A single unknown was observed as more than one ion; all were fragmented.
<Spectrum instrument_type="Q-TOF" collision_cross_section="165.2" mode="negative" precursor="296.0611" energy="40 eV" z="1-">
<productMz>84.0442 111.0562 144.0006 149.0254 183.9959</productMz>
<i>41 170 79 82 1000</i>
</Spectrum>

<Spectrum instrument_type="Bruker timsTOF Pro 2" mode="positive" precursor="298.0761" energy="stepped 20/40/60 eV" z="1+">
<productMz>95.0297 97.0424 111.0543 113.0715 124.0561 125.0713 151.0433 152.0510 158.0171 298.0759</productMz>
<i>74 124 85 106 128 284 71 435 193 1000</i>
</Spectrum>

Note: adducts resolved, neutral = 297.0684 from 296.0611 as [M-H]-, 297.0688 from 298.0761 as [M+H]+.
Formula	C13H13ClFN3O2
Fragments	from the [M+H]+ precursor, 158.0171 C7H6ClFN+, 152.0510 C8H7FNO+, 125.0713 C6H9N2O+, 124.0561 C7H7FN+, 113.0715 C5H9N2O+
Smiles	CCn1cc(OCC(=O)Nc2ccc(F)cc2Cl)cn1
Name	N-(2-chloro-4-fluorophenyl)-2-[(1-ethyl-1H-pyrazol-4-yl)oxy]acetamide
